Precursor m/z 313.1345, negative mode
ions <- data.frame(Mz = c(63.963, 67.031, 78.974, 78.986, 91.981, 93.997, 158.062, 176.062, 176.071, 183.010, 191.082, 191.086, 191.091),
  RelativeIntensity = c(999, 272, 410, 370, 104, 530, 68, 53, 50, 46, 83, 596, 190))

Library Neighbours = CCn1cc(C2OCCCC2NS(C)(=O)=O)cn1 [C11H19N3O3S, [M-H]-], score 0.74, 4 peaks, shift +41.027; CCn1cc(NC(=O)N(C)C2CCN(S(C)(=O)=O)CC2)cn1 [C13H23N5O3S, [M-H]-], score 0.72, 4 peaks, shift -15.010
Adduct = [M-H]-
Candidate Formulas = C13H19F5N2O (+0.1 ppm), C13H22N4O3S (+1.6 ppm), C8H23ClN8OS (+4.4 ppm); 41 CHNOPSFCl formulas within 10 ppm
Formula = C13H22N4O3S
Fragments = 191.086 C7H15N2O2S-; 93.997 CH4NO2S-; 78.986 CH3O2S-; 78.974 HNO2S-; 63.963 O2S-
Smiles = CC(C(=O)N1CCCC(CNS(C)(=O)=O)C1)n1cccn1
Instrument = Bruker timsTOF Pro 2
Collision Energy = 60 eV
Ccs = 171.3
